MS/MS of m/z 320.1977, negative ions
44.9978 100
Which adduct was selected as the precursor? [M+HCOO]-
Formulas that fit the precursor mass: C16H25N3O (-1.0 ppm), C9H22FN9 (+4.6 ppm)
Predicted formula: C16H25N3O
Candidate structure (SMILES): c1cccc2c1N(C(C)CNC(=O)NC(C)CC)CC2
Which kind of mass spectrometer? Orbitrap ID-X
Collision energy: 60% (normalized)
